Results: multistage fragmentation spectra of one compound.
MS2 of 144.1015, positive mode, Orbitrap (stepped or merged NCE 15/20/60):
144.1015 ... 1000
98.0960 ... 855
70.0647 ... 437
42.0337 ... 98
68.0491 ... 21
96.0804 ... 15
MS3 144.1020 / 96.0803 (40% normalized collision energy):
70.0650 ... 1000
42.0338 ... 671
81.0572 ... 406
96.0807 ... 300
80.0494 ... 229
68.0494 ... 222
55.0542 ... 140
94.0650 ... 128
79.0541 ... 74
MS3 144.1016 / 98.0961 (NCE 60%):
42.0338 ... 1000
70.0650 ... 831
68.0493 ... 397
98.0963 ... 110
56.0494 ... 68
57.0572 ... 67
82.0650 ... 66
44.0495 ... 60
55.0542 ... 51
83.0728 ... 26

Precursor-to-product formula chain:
C7H14NO2+, minus CH4O2 gives C6H10N+
C7H14NO2+, minus CH2O2 gives C6H12N+
{"adduct": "[M+H]+", "formula": "C7H13NO2", "class": "Carboxylic acids and derivatives", "np_class": "Alkaloids / Ornithine alkaloids", "smiles": "C1CCN(C)C(C(=O)O)C1", "name": "1-Methylpiperidine-2-carboxylic acid"}
